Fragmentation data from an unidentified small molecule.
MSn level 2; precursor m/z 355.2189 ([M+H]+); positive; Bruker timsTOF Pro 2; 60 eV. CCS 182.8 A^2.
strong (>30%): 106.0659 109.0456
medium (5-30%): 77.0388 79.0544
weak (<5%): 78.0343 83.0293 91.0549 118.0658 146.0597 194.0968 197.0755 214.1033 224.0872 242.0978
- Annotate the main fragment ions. 224.0872 C15H11FN+, 109.0456 C7H6F+, 79.0544 C6H7+, 77.0388 C6H5+
- Calculated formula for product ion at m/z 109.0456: C7H6F+
- what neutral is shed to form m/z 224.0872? C7H17NO
- Substructure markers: 109.0456 = fluorobenzyl; 77.0388 = phenyl
- Top-ranked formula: C22H27FN2O
- Rings/DBs: 10
- List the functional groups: amide; tertiary amine; benzene ring; aryl fluoride
- Translate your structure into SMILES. CN(Cc1ccccc1NC(=O)Cc1ccccc1F)C1CCCCC1
